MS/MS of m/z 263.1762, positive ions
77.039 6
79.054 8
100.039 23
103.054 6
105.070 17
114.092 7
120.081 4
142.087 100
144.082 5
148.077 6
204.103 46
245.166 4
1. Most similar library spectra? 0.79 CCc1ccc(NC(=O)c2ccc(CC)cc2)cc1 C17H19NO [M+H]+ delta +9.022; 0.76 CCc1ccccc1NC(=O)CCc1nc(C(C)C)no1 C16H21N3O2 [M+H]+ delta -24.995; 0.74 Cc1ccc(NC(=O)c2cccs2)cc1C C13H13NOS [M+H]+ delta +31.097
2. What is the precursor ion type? [M+H]+
3. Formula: C15H22N2O2
4. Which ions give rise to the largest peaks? 204.103 C12H14NO2+; 142.087 C7H12NO2+; 100.039 C4H6NO2+
5. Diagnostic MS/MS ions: 77.039 = phenyl
6. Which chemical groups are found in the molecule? amide, benzene ring
7. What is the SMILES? CCCNC(=O)CCC(=O)Nc1c(C)cccc1C
8. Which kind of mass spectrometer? Bruker timsTOF Pro 2
9. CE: 20/40/60 eV combined
